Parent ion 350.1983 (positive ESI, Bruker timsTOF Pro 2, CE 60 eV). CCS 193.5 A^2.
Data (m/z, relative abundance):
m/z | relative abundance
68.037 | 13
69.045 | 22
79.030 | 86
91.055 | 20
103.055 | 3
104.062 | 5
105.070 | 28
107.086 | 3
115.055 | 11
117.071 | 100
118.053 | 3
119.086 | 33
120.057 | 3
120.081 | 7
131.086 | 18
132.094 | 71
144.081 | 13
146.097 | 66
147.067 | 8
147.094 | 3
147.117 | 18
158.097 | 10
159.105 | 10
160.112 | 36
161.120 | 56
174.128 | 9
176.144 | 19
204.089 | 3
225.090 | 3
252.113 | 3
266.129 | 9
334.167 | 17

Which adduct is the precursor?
[M+H]+
Proposed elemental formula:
C20H23N5O
Compound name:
N-[(4-tert-butylphenyl)methyl]-6-(1H-imidazol-1-yl)-N-methylpyridazine-3-carboxamide
What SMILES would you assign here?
CN(Cc1ccc(C(C)(C)C)cc1)C(=O)c1ccc(-n2ccnc2)nn1
